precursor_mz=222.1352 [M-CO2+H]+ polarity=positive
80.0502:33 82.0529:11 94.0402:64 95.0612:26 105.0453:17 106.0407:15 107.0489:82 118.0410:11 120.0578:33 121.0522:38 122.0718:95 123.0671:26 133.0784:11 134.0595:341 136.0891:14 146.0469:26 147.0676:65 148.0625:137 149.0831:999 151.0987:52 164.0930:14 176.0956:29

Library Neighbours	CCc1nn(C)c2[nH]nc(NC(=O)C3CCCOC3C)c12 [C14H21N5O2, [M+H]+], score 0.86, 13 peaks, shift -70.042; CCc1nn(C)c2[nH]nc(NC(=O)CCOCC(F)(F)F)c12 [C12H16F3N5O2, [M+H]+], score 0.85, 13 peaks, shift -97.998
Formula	C11H15N5O3
Rdbe	7
Smiles	CCc1nn(C)c2[nH]nc(NC(=O)C(C)C(=O)O)c12
Instrument	Bruker timsTOF Pro 2
Collision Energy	40 eV
Ccs	151.6
